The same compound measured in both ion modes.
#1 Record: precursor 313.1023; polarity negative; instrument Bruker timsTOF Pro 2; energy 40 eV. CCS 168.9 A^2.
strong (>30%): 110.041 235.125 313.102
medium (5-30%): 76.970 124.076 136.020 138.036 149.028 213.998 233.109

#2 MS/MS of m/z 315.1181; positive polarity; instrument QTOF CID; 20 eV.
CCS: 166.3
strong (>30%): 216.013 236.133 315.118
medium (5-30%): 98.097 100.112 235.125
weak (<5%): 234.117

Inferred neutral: 314.1096 from 313.1023 as [M-H]-; 314.1108 from 315.1181 as [M+H]+
Formula: C14H19FN2O3S
Fragments: from the [M+H]+ precursor, 236.133 C13H17FN2O+; 235.125 C13H16FN2O+; 216.013 C8H7FNO3S+; 100.112 C6H14N+; 98.097 C6H12N+
Smiles: c1(NS(C)(=O)=O)ccc(F)cc1C(=O)N1CCCC(C)C1
